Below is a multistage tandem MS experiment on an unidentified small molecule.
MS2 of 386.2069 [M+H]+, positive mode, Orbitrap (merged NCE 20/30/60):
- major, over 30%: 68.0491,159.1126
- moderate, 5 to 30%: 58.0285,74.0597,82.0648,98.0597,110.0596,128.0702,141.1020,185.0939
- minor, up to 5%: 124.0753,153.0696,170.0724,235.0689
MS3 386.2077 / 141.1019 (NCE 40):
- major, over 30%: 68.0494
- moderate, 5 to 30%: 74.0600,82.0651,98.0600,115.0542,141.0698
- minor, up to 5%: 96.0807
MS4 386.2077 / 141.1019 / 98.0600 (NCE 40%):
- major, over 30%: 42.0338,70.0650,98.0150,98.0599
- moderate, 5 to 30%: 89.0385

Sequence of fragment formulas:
C21H28N3O4+, minus C14H15NO3 gives C7H13N2O+, minus C2H5N gives C5H8NO+
{"formula": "C21H27N3O4", "smiles": "CNC(=O)CC1CN(C(=O)NCCc2ccc(OC)c3ccccc23)CC1O"}
